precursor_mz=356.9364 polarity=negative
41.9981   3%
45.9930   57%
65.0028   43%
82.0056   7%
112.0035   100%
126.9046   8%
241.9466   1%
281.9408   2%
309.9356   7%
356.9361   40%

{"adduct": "[M-H]-", "formula": "C11H7IN2O4", "diagnostic_ions": "126.9046 = iodide, 41.9981 = cyanate", "smiles": "O=C(Nc1ccc(I)cc1)c1ccc([N+](=O)[O-])o1", "instrument": "Orbitrap ID-X", "collision_energy": "stepped or merged NCE 20/30/60"}
